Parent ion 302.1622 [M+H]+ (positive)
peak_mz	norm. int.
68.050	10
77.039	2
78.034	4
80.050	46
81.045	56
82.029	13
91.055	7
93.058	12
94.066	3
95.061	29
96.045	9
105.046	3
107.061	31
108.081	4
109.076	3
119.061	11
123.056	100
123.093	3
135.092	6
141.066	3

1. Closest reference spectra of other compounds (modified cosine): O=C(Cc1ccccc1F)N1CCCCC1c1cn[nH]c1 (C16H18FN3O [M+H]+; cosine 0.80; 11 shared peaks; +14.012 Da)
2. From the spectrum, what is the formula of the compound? C15H19N5O2
3. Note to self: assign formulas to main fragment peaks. 123.056 C6H7N2O+; 119.061 C7H7N2+; 107.061 C6H7N2+; 95.061 C5H7N2+; 93.058 C6H7N+; 82.029 C4H4NO+; 81.045 C4H5N2+; 80.050 C5H6N+
4. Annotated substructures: amide, piperidine, pyrazole
5. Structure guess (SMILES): Cc1nc(C(=O)N2CCCCC2c2cn[nH]c2)c(=O)[nH]c1C
6. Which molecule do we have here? 5,6-dimethyl-3-[2-(1H-pyrazol-4-yl)piperidine-1-carbonyl]-1,2-dihydropyrazin-2-one
7. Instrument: Bruker timsTOF Pro 2
8. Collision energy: 60 eV
